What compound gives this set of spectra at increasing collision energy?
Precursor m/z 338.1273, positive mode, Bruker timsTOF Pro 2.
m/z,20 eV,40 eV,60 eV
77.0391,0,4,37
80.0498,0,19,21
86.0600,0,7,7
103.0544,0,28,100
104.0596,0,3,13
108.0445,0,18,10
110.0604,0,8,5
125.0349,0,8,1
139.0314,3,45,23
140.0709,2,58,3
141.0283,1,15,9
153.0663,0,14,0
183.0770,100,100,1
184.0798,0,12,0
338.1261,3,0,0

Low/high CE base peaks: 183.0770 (C8H11N2O3+) / 103.0544 (C8H7+).
Adduct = [M+H]+
Formula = C16H20ClN3O3
Smiles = COCCn1cc(CNC(C)c2ccccc2Cl)c(=O)[nH]c1=O
